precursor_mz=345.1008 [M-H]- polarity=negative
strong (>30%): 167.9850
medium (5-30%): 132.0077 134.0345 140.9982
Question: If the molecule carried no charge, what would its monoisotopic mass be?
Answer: 346.1084
Question: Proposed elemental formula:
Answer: C18H19ClN2O3
Question: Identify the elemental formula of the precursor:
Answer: C18H18ClN2O3-
Question: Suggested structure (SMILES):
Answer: O=C(Nc1ccc(OCc2cccnc2)c(Cl)c1)C1CCCOC1
Question: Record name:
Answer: N-{3-chloro-4-[(pyridin-3-yl)methoxy]phenyl}oxane-3-carboxamide
Question: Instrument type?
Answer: Bruker timsTOF Pro 2
Question: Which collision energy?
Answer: 60 eV
Question: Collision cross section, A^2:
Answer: 202.0
